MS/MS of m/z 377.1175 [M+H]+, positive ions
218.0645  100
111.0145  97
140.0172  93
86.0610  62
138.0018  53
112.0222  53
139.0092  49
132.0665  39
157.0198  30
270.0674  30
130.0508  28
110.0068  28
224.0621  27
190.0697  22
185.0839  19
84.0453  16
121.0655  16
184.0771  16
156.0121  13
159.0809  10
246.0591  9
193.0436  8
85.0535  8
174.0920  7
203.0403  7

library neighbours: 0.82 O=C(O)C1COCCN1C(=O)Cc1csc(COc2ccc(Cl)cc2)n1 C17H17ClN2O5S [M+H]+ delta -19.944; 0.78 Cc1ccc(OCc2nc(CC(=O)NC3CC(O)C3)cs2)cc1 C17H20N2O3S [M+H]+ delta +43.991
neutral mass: 376.1093
formula: C18H20N2O5S
precursor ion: C18H21N2O5S+
fragments: 218.0645 C12H12NOS+, 140.0172 C6H6NOS+, 139.0092 C6H5NOS+, 138.0018 C6H4NOS+, 132.0665 C5H10NO3+, 112.0222 C5H6NS+, 111.0145 C5H5NS+, 86.0610 C4H8NO+
smiles: c1cc(OCc2nc(CC(=O)N3CCOCC3C(=O)O)cs2)ccc1C
instrument: Bruker timsTOF Pro 2
collision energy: 40 eV
ccs: 191.0
